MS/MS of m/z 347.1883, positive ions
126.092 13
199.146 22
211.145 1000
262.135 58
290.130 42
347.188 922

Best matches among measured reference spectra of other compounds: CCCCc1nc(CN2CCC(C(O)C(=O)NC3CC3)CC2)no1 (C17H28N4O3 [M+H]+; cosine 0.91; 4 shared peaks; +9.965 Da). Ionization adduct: [M+H]+. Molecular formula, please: C18H23FN4O2. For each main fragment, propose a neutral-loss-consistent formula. 290.130 C15H17FN3O2+; 262.135 C14H17FN3O+; 211.145 C11H19N2O2+. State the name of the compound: N-cyclopropyl-2-{1-[(4-fluoro-1H-1,3-benzodiazol-2-yl)methyl]piperidin-4-yl}-2-hydroxyacetamide. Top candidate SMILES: C1CN(Cc2nc3c(F)cccc3[nH]2)CCC1C(O)C(=O)NC1CC1. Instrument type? Bruker timsTOF Pro 2. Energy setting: 20 eV. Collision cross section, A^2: 181.0.
